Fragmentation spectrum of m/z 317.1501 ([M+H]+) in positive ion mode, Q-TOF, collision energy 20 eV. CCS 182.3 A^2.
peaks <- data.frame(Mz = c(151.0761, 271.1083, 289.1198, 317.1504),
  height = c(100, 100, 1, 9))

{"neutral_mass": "316.1423", "precursor_ion": "C17H21N2O4+", "fragments": "271.1083 C15H15N2O3+; 151.0761 C9H11O2+", "neutral_losses": "C2H6O (ethanol) to 271.1083", "formula": "C17H20N2O4", "rdbe": "9", "groups": "ester, methoxy, benzene ring, pyridine", "smiles": "CCOC(=O)c1ccc(NCc2ccc(OC)c(OC)c2)cn1"}
